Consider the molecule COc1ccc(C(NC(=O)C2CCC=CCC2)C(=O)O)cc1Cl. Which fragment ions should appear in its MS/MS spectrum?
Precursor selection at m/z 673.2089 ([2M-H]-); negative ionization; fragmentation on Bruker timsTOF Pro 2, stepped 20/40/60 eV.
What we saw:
MZ=154.0059; intensity=9; ann=C7H5ClNO- | MZ=228.1398; intensity=5; ann=C15H18NO- | MZ=256.1346; intensity=6; ann=C16H18NO2- | MZ=292.1119; intensity=100; ann=C16H19ClNO2-
CCS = 258.7
